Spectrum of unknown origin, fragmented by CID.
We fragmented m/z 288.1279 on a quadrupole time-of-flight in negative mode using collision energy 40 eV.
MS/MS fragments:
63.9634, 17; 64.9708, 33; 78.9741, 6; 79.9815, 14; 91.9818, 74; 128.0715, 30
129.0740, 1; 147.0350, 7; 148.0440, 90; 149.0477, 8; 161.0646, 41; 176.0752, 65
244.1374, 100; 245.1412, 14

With [M-H]- as the ion type, we get M = 288.1279 + 1.0073 = 289.1352.
Filtering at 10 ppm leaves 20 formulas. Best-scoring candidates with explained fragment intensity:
C11H17F2N5O2 +0.5 ppm, 68%
C12H21FN3O2P -1.3 ppm, 86%
C13H23NO4S +1.4 ppm, 97%
C9H22F2N3O3P -5.2 ppm, 83%
C11H22F3NO2S +9.8 ppm, 96%
Parsimony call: C13H23NO4S (+1.4 ppm, RDBE 3) beats C11H22F3NO2S, which covers the fragments equally but needs more heteroatom kinds.
Can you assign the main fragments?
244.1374 C12H22NO2S-, loss of carbon dioxide (CO2)
176.0752 C7H14NO2S-, loss of C6H8O2
161.0646 C7H13O2S-, loss of C6H9NO2
148.0440 C5H10NO2S-, loss of C8H12O2
91.9818 CH2NO2S-, loss of C12H20O2
Fragments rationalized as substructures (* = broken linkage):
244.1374 *C1CN(S(=O)(=O)CC2CCCCC2)CC1C
176.0752 *N(*)S(=O)(=O)CC1CCCCC1
161.0646 *S(=O)(=O)CC1CCCCC1
148.0440 *C1CN(S(*)(=O)=O)CC1C
Our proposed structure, CC1CN(S(=O)(=O)CC2CCCCC2)CC1C(=O)O, matches the formula C13H23NO4S.
Stereo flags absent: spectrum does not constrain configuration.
